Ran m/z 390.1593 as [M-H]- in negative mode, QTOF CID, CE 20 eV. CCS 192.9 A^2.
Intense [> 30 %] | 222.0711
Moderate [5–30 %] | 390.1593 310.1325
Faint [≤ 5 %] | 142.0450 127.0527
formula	C18H25N5O3S
precursor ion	C18H24N5O3S-
fragments	222.0711 C10H12N3OS-; 142.0450 C5H8N3S-
smiles	CC(C)c1nnc(SCCCN2C(=O)NC(C)(C)C2=O)n1Cc1ccco1
